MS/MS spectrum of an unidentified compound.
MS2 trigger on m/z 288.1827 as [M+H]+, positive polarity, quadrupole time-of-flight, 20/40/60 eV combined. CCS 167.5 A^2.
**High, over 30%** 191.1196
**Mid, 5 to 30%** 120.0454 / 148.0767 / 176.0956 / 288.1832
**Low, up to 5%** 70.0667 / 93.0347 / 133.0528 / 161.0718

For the [M+H]+ case the neutral comes to 288.1827 - 1.0073 = 287.1754 Da.
A 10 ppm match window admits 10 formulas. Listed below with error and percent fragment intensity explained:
C12H22FN5O2 -1.1 ppm, 100%
C15H21N5O +2.8 ppm, 100%
C13H26N3O2P -2.9 ppm, 79%
Rather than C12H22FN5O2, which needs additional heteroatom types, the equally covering C15H21N5O is selected (+2.8 ppm, RDBE 8).
Interpretation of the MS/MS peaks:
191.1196 C11H15N2O+, loss of C4H7N3
148.0767 C9H10NO+, loss of C6H12N4
120.0454 C7H6NO+, loss of C8H16N4
93.0347 C6H5O+, loss of C9H17N5
Thus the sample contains 4-{4-[(4,5-dimethyl-4H-1,2,4-triazol-3-yl)methyl]piperazin-1-yl}phenol (C15H21N5O), drawn as N1(Cc2nnc(C)n2C)CCN(c2ccc(O)cc2)CC1.
